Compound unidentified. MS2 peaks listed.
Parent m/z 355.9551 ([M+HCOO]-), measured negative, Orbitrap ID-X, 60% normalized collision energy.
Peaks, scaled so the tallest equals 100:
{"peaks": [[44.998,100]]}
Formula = C13H7Cl2NO2S
Groups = nitrile; thioether; benzene ring; aryl chloride
Smiles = CSc1cc(-c2ccc(Cl)c(Cl)c2)oc(=O)c1C#N
